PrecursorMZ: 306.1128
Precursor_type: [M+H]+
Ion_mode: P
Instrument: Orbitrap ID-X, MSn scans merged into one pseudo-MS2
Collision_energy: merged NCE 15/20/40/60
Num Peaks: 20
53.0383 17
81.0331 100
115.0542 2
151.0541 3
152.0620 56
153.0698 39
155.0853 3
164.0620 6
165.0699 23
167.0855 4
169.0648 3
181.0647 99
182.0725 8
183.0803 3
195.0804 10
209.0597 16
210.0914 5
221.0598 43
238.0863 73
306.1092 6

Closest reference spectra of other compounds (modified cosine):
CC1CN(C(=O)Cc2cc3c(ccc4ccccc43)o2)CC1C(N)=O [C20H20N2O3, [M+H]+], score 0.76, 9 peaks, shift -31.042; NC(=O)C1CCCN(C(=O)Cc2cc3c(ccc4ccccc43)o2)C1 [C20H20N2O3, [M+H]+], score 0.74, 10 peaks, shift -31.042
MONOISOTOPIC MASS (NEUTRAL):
305.1052
Possible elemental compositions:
C19H15NO3 (+1.1 ppm), C11H19N3O5S (+3.2 ppm), C9H16FN7O2S (-4.9 ppm); 22 CHNOPSFCl formulas within 5 ppm
Molecular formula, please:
C19H15NO3
Formula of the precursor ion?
C19H16NO3+
Propose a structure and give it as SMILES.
c12c(CC(=O)NCc3ccco3)coc1ccc1ccccc12
